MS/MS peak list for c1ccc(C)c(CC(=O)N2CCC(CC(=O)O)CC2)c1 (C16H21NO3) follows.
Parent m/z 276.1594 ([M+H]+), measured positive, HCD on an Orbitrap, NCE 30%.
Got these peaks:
peak_mz|Int.|Annotation
82.0647|13|C5H8N+
105.0694|39|C8H9+
126.0908|47|C7H12NO+
144.1015|100|C7H14NO2+
276.1596|30|C16H22NO3+
